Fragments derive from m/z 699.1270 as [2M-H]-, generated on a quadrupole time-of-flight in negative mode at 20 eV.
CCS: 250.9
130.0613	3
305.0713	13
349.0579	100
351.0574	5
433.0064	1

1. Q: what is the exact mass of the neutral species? 350.0669
2. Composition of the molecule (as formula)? C16H15ClN2O5
